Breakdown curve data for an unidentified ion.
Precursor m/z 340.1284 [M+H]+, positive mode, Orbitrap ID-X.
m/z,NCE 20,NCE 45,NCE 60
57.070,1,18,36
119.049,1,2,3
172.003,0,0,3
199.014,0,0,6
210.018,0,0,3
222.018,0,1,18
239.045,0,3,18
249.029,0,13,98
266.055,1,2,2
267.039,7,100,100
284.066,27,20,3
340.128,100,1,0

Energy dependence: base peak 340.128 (C16H20F2N3OS+) at low CE -> 267.039 (C12H9F2N2OS+) at high CE.
For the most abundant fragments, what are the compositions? 284.066 C12H12F2N3OS+; 267.039 C12H9F2N2OS+; 249.029 C12H7F2N2S+; 239.045 C11H9F2N2S+; 222.018 C11H6F2NS+; 57.070 C4H9+. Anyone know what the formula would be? C16H19F2N3OS. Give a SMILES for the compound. CC(C)(C)NC(=O)C1CCN(c2nc3c(F)cc(F)cc3s2)C1.
